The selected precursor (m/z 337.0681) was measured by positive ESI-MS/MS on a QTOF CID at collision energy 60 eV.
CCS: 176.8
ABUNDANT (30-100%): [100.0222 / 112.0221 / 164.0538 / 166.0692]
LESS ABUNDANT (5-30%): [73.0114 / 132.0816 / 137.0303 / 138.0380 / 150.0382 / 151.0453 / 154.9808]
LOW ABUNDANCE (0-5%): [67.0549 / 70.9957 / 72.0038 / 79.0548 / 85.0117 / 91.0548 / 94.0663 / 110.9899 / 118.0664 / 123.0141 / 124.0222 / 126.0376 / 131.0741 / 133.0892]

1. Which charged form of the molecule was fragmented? [M+H]+
2. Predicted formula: C15H16N2O3S2
3. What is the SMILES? Cc1csc(C2(NC(=O)c3ccc(C(=O)O)s3)CCCC2)n1
